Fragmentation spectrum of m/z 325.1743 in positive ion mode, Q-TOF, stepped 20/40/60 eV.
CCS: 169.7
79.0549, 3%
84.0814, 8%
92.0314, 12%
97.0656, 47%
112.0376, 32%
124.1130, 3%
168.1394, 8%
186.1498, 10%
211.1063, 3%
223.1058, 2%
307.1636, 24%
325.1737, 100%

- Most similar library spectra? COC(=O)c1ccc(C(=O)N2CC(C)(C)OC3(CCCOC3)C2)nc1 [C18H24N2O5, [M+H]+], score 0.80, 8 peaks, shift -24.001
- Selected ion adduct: [M+H]+
- Formulas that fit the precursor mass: C9H21FN8O4 (+0.1 ppm), C14H23F3N2O3 (+2.9 ppm), C10H22F2N8S (+4.3 ppm), C12H28N4O2S2 (+5.1 ppm), C9H22ClFN10 (-9.6 ppm); 35 CHNOPSFCl formulas within 10 ppm
- Molecular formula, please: C14H23F3N2O3
- Fragment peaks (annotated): 307.1636 C14H22F3N2O2+, 112.0376 C3H5F3N+, 97.0656 C6H9O+
- What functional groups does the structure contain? amide, secondary amine, morpholine, trifluoromethyl
- Suggested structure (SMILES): CC1(C)CN(C(=O)CNCC(F)(F)F)CC2(CCCOC2)O1
